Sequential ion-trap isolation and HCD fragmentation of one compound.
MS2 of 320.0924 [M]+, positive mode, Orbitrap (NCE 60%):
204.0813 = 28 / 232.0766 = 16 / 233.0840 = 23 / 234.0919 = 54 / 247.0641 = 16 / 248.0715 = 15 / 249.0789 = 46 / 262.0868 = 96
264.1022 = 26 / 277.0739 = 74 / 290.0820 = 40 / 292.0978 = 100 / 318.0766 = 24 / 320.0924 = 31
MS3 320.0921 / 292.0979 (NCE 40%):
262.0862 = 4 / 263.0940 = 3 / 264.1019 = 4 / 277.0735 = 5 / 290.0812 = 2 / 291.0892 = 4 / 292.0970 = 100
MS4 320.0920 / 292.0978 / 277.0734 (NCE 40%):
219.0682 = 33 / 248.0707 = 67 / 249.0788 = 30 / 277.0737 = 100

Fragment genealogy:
C19H14NO4+, minus CO gives C18H14NO3+, minus CH3 gives C17H11NO3+
Question: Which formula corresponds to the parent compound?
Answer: C19H14NO4+
Question: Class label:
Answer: Alkaloids and derivatives > Protoberberine alkaloids and derivatives
Question: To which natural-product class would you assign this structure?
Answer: Alkaloids > Tyrosine alkaloids
Question: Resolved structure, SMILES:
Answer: c12c[n+]3c(cc1ccc1c2OCO1)-c1cc2c(cc1CC3)OCO2
Question: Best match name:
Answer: Coptisine
Question: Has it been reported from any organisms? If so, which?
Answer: Fumaria capreolata, Coptis japonica, Chelidonium majus and 69 more
